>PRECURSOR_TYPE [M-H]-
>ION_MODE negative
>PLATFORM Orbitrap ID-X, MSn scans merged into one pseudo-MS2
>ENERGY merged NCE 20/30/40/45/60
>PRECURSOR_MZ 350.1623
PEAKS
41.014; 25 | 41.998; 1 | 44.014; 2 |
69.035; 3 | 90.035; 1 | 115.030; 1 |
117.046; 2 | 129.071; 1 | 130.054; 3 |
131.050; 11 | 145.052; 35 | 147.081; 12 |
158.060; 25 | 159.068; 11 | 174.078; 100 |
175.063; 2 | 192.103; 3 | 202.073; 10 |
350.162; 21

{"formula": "C19H21N5O2", "rdbe": "12", "smiles": "c1ccccc1CCC(C)(O)C(=O)NCc1nc(-c2ccccn2)n[nH]1"}
